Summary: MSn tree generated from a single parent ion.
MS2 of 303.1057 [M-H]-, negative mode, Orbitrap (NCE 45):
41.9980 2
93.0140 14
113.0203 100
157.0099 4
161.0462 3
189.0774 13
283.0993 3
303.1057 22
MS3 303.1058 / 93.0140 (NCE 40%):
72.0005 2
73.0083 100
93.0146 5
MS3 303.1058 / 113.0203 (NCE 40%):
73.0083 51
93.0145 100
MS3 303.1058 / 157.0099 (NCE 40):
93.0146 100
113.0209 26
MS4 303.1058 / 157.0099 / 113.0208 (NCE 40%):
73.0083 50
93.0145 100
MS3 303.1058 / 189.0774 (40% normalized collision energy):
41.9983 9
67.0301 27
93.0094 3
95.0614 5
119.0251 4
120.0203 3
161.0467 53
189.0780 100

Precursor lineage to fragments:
C15H13F2N4O-, minus C9H11FN4O gives C6H2F-
C15H13F2N4O-, minus C9H10N4O gives C6H3F2-
C15H13F2N4O-, minus C6H4F2 gives C9H9N4O-
1. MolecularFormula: C15H14F2N4O
2. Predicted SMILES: O=C(Nc1cnc(N2CCCC2)nc1)c1cc(F)cc(F)c1
3. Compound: 3,5-DIFLUORO-N-[2-(PYRROLIDIN-1-YL)PYRIMIDIN-5-YL]BENZAMIDE
